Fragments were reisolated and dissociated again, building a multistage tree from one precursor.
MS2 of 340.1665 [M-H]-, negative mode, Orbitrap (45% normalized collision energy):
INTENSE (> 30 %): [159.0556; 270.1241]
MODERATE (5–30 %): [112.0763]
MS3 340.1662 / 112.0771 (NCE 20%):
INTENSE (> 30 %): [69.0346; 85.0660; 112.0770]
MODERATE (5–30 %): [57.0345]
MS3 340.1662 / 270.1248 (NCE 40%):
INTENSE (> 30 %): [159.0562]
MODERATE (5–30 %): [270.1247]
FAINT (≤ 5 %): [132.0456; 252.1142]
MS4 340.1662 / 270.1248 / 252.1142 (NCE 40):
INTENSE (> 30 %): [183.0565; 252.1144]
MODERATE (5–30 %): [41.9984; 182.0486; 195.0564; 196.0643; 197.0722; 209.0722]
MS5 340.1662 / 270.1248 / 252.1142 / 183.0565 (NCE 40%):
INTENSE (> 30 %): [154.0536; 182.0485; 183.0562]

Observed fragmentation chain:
C19H22N3O3-, minus C13H12N2O2 gives C6H10NO-
C19H22N3O3-, minus C4H6O gives C15H16N3O2-, minus H2O gives C15H14N3O-, minus C4H7N gives C11H7N2O-
MolecularFormula:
C19H23N3O3
Proposed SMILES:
CCCC(=O)N1CCCC(C(=O)Nc2cccc3c(=O)[nH]ccc23)C1
